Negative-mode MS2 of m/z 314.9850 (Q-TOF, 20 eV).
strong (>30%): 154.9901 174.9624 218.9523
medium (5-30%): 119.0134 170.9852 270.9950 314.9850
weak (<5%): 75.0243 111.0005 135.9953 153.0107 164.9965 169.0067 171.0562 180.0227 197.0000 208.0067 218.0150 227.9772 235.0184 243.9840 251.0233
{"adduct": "[M-H]-", "formula": "C11H9ClN2O5S", "smiles": "Cc1oncc1NS(=O)(=O)c1ccc(C(=O)O)cc1Cl", "name": "3-chloro-4-[(5-methyl-1,2-oxazol-4-yl)sulfamoyl]benzoic acid"}
